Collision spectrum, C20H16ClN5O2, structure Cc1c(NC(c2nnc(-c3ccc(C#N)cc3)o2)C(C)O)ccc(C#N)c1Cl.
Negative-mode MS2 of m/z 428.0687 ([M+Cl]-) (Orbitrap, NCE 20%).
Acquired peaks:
(348.0638 100); (321.0539 17) C17H10ClN4O-; (145.0402 11) C8H5N2O-; (175.0064 11) C9H4ClN2-; (193.0166 5)
